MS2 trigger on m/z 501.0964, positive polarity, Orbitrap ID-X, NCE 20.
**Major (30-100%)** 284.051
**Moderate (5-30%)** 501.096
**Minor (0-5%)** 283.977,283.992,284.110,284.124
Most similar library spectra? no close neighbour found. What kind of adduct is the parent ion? [M+H]+. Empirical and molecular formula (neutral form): C21H20ClF3N4O3S. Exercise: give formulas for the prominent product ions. 284.051 C13H15ClNO2S+. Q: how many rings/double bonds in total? 12. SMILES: CS(=O)(=O)CCCn1c(Cn2c(=O)n(CC(F)(F)F)c3ccncc32)cc2cc(Cl)ccc21. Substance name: Rilematovir.
